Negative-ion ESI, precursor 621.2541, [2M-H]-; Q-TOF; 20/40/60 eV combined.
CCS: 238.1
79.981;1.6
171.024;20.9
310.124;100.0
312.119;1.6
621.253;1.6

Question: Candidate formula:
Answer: C14H21N3O3S
Question: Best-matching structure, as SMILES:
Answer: n1cc(S(N)(=O)=O)cc(C(=O)NCC2(C(C)C)CC2)c1C
